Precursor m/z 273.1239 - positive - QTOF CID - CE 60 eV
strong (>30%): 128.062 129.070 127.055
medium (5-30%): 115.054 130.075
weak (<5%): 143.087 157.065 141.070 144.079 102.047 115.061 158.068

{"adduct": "[M+H]+", "formula": "C15H16N2O3", "smiles": "CNC(=O)CN1C(=O)CC2(CCc3ccccc32)C1=O", "name": "2-{2',5'-dioxo-2,3-dihydrospiro[indene-1,3'-pyrrolidin]-1'-yl}-N-methylacetamide"}
